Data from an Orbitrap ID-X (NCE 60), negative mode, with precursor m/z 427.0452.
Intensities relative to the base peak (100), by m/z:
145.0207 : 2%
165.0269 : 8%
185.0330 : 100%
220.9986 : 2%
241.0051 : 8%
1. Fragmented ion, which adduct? [M-H]-
2. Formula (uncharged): C18H10F6N4S
3. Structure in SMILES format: FC(F)(F)c1ccc(Nc2nc(-c3c(C(F)(F)F)nc4ccccn34)cs2)cc1
4. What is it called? Antitumor Compound 1
